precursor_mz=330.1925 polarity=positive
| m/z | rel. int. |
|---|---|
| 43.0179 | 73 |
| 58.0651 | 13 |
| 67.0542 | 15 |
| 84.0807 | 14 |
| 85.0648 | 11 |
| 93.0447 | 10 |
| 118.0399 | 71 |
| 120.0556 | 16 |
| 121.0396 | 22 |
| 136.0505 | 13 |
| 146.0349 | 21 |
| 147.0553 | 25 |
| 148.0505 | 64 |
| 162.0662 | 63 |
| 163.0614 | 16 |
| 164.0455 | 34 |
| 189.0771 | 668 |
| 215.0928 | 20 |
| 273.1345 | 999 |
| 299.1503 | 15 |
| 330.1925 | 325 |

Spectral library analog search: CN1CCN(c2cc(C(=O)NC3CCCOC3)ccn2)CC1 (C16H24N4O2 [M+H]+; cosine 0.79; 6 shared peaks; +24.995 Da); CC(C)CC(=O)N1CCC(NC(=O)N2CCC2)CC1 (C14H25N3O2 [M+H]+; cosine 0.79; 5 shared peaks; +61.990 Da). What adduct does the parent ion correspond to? [M+H]+. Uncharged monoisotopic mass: 329.1852. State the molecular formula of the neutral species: C17H23N5O2. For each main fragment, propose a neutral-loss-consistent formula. 273.1345 C14H17N4O2+, 189.0771 C9H9N4O+, 148.0505 C7H6N3O+, 118.0399 C6H4N3+, 43.0179 C2H3O+. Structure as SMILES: CN1CCN(c2ncc3c(=O)n(CC4CCCO4)ccc3n2)CC1. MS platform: Orbitrap ID-X, MSn scans merged into one pseudo-MS2. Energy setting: NCE 20/30/40/60 merged.
